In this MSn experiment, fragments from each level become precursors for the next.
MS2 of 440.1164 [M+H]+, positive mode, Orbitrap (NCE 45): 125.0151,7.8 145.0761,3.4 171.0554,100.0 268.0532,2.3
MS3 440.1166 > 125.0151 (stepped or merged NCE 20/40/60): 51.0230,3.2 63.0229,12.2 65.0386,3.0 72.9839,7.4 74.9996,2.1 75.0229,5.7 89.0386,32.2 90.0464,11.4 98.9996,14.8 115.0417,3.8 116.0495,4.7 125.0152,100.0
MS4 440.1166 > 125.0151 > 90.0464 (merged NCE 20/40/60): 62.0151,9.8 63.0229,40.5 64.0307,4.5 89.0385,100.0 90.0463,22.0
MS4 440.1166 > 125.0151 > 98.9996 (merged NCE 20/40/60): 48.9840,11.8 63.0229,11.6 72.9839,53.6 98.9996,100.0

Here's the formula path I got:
C26H19ClN3O2+ -(C19H13N3O2)-> C7H6Cl+ -(Cl)-> C7H6+
C26H19ClN3O2+ -(C19H13N3O2)-> C7H6Cl+ -(C2H2)-> C5H4Cl+
Which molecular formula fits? C26H18ClN3O2. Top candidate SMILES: O=C(Nc1ccc2ncccc2c1)C(=O)c1cn(Cc2ccc(Cl)cc2)c2ccccc12. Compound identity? Entasobulin.
